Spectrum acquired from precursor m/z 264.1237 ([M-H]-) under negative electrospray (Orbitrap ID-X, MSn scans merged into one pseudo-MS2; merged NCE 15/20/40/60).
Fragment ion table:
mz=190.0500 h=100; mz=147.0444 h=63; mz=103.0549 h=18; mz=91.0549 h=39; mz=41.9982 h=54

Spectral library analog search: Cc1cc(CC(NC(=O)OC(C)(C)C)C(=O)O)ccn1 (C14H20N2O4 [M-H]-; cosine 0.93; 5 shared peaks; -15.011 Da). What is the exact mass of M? 265.1314. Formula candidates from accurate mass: C12H21F2NOS (-0.8 ppm), C9H20ClN5O2 (+1.6 ppm), C14H19NO4 (-1.6 ppm), C8H20N5O3P (+2.3 ppm); 7 CHNOPSFCl formulas within 5 ppm. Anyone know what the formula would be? C14H19NO4. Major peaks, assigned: 190.0500 C10H8NO3-; 147.0444 C9H7O2-; 103.0549 C8H7-; 91.0549 C7H7-; 41.9982 CNO-. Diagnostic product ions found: 41.9982 = cyanate. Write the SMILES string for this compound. CC(C)(C)OC(=O)NC(Cc1ccccc1)C(=O)O.
